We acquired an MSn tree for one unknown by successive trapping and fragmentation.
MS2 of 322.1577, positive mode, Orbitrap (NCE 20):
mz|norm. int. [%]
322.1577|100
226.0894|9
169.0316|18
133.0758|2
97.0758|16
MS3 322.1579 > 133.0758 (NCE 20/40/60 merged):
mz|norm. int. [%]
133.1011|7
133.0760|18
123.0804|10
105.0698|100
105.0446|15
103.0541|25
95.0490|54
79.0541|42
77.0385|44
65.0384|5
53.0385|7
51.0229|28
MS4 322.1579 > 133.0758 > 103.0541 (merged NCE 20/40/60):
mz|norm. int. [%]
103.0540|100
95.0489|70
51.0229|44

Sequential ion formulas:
C16H24N3O2S+ -(C8H15NO2S)-> C8H9N2+ -(H2N2)-> C8H7+
- Adduct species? [M+H]+
- Elemental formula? C16H23N3O2S
- Structural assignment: Cc1cc(C)n(C(C)CNS(=O)(=O)c2ccc(C)c(C)c2)n1
- Which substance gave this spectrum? N-[2-(3,5-Dimethyl-pyrazol-1-yl)-propyl]-3,4-dimethyl-benzenesulfonamide
